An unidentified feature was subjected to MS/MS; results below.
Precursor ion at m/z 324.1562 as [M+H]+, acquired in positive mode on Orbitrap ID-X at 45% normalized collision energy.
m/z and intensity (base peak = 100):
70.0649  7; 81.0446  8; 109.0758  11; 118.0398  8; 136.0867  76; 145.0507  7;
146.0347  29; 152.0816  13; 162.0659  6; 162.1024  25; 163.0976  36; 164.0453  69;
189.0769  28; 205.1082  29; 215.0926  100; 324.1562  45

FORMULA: C16H17N7O
RDBE: 12
GROUPS: amide; piperazine; imidazole; pyrimidine
SMILES: Cc1cncnc1N1CCN(C(=O)c2ccc3nccn3n2)CC1
